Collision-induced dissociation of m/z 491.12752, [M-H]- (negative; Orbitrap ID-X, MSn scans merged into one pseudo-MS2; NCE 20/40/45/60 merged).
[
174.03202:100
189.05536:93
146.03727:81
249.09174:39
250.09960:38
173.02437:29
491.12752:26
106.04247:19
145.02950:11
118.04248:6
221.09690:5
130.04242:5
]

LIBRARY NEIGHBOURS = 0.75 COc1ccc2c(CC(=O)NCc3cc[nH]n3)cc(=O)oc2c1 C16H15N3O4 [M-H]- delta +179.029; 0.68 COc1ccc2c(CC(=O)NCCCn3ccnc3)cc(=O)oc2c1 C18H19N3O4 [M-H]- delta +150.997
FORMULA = C26H24N2O6S
SMILES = COC(=O)c1sc(N2C(=O)C(=O)C(=C(O)c3ccc(OC)c(C)c3)C2c2ccc(C)cc2)nc1C
